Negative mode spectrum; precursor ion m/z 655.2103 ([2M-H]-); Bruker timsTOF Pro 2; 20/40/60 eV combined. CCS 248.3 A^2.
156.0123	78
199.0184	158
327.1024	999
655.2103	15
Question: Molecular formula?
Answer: C14H20N2O5S
Question: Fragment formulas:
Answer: 199.0184 C7H7N2O3S-; 156.0123 C6H6NO2S-
Question: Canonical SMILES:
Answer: CC(C)CC(CNC(=O)c1ccc(S(N)(=O)=O)cc1)C(=O)O
